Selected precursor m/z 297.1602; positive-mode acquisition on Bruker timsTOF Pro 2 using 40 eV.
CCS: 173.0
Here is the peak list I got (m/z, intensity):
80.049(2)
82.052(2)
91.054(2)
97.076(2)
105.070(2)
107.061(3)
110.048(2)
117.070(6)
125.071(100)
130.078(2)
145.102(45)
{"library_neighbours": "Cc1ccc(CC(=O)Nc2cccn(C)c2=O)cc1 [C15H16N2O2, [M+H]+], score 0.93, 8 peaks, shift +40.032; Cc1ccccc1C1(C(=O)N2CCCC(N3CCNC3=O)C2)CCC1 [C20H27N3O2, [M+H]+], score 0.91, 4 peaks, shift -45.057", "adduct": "[M+H]+", "formula": "C18H20N2O2", "smiles": "n1(C)cccc(NC(=O)Cc2ccc3c(c2)CCCC3)c1=O"}
